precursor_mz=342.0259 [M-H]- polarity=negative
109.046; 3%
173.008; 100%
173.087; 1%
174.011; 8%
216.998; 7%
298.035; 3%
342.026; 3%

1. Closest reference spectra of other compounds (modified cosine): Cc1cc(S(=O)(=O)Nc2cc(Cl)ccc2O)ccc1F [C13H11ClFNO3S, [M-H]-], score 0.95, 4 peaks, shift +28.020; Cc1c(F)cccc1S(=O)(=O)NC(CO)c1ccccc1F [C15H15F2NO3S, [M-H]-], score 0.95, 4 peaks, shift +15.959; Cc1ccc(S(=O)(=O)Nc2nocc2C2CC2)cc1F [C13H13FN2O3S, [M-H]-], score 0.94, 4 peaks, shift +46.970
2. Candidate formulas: C14H11F2NO5S (+1.7 ppm), C7H11F5N3O5P (-7.2 ppm), C14H8F3NO6 (+8.2 ppm); 105 CHNOPSFCl formulas within 10 ppm
3. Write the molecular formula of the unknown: C14H11F2NO5S
4. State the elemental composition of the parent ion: C14H10F2NO5S-
5. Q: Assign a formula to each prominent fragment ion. 216.998 C8H6FO4S-; 173.008 C7H6FO2S-
6. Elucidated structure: c1c(S(=O)(=O)Nc2c(O)cccc2F)cc(C(=O)O)c(F)c1C
7. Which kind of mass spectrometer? Bruker timsTOF Pro 2
8. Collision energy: 20 eV
9. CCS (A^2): 158.8
